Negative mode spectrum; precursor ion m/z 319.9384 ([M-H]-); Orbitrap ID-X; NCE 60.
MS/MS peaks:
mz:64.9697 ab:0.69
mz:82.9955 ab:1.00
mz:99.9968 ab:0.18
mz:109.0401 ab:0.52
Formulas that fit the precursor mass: C11H9Cl2NO2S2 (+1.6 ppm), C7H5Cl2F3N3O2P (+2.6 ppm), C9H5ClFN3O3S2 (+3.7 ppm), C7H2ClF2N7S2 (-4.0 ppm); 24 CHNOPSFCl formulas within 5 ppm
State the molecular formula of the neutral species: C11H9Cl2NO2S2
Can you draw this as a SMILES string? c1csc(CNS(=O)(=O)c2cc(Cl)ccc2Cl)c1
